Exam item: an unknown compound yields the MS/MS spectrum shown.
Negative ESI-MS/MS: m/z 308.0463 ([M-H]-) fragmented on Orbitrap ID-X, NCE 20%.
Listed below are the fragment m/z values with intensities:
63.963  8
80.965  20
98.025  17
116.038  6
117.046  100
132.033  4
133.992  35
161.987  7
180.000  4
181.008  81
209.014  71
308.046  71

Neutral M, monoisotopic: 309.0532
Give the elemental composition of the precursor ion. C11H10N5O4S-
Which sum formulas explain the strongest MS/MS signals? 209.014 C7H5N4O2S-, 133.992 C3H4NO3S-, 98.025 C4H4NO2-
Which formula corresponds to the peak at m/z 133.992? C3H4NO3S-
Loss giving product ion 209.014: C4H5NO2
Identify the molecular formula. C11H11N5O4S
Q: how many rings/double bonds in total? 9
What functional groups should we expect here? carboxylic acid, sulfonamide, benzene ring
Annotation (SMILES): O=C(O)C1(NS(=O)(=O)c2ccc(-n3cnnn3)cc2)CC1
